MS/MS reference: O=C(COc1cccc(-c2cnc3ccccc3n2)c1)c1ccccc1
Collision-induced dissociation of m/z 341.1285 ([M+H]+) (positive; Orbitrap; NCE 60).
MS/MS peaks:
91.0538 | 100;
105.0331 | 11;
193.0760 | 9;
194.0839 | 79;
207.0919 | 5;
222.0791 | 12;
223.0869 | 4;
235.0870 | 7
